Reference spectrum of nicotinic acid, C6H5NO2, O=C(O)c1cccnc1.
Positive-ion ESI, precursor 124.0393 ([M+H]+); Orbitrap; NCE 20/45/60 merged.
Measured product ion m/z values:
53.038,13.0 78.034,8.7 79.041,2.4 80.049,32.3 96.044,21.0 124.039,100.0
